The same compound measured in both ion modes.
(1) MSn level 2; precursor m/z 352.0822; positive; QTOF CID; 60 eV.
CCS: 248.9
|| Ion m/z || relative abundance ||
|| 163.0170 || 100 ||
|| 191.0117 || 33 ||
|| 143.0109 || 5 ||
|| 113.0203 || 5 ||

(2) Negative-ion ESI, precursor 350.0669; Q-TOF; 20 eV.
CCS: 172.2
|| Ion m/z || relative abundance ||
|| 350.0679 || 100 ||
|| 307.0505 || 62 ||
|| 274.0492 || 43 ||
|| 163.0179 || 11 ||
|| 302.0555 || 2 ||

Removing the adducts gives 351.0749 from 352.0822 as [M+H]+; 351.0742 from 350.0669 as [M-H]-.
formula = C15H9F4N5O
fragments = from the [M+H]+ precursor, 191.0117 C8H3F4O+, 163.0170 C7H3F4+, 143.0109 C7H2F3+
name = 2-fluoro-N-[2-(2H-1,2,3,4-tetrazol-5-yl)phenyl]-3-(trifluoromethyl)benzamide
smiles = O=C(Nc1ccccc1-c1nn[nH]n1)c1cccc(C(F)(F)F)c1F
